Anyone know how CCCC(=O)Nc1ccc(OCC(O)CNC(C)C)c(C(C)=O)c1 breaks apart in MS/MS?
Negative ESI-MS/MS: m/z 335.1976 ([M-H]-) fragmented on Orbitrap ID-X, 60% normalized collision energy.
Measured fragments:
176.035|999
175.076|69
149.048|32
134.024|205
106.029|29
